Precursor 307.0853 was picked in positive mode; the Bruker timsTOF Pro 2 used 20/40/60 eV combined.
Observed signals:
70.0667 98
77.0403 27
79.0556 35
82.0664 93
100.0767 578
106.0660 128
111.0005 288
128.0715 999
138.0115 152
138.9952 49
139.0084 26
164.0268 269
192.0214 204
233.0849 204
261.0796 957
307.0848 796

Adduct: [M+H]+
Formula: C15H15ClN2O3
Smiles: O=C(O)C1CCCN1Cc1cc(-c2ccc(Cl)cc2)no1
